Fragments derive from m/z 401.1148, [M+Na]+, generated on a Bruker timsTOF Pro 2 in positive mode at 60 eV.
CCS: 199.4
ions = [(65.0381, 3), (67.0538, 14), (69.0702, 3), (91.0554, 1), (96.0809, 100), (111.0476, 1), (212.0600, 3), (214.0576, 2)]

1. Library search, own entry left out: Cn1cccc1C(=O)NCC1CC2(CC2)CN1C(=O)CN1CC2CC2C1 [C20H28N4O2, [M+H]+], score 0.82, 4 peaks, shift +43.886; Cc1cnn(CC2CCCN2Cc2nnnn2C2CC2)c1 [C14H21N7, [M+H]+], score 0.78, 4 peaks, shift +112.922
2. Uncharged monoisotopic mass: 378.1259
3. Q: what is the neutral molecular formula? C18H20ClFN4O2
4. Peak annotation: 96.0809 C6H10N+, 69.0702 C5H9+, 67.0538 C5H7+
5. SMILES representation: N(CC(=O)Nc1ccc(F)cc1Cl)C1(c2noc(C3CC3)n2)CCCC1
